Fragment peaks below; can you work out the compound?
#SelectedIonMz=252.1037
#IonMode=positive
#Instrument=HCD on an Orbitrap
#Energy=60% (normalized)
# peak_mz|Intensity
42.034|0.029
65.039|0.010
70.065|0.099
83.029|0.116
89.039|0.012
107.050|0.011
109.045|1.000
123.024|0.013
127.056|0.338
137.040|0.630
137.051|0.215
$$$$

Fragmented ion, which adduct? [M+H]+. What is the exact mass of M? 251.0958. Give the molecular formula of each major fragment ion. 137.040 C8H6FO+; 109.045 C7H6F+; 70.065 C4H8N+. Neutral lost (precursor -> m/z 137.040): C5H9NO2. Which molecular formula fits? C13H14FNO3. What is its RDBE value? 7. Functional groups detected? carboxylic acid; amide; benzene ring; aryl fluoride. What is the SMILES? Cc1cc(F)cc(C(=O)NC2(C(=O)O)CCC2)c1.
